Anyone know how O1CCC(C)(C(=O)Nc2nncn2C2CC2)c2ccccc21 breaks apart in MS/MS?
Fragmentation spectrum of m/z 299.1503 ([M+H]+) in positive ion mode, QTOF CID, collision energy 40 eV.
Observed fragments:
peakList = [(91.0547, 69), (107.0498, 4), (119.0861, 15), (125.0828, 19), (129.0705, 2), (132.0574, 2), (147.0811, 100)]
